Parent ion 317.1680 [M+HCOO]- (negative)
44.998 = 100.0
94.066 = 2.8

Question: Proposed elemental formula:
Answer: C14H22F2N2O
Question: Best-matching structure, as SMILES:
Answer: CC1(CNC(=O)C23CCCC2NCC3)CC(F)(F)C1
Question: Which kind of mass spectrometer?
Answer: Orbitrap ID-X
Question: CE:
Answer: 60% (normalized)
